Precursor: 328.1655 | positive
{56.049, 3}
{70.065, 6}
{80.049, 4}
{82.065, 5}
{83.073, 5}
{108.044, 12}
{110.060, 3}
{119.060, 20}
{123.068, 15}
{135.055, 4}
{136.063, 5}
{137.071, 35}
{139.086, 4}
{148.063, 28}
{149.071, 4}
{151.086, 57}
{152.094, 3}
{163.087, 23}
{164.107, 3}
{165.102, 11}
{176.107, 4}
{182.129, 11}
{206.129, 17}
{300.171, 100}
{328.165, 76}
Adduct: [M+H]+
Formula: C18H21N3O3
Fragments: 300.171 C17H22N3O2+; 151.086 C8H11N2O+; 137.071 C7H9N2O+
Smiles: COc1cc(N2CCN(CCOc3ccccc3)CC2=O)ccn1
Instrument: Orbitrap ID-X, MSn scans merged into one pseudo-MS2
Collision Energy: NCE 15/20/30/40/60 merged
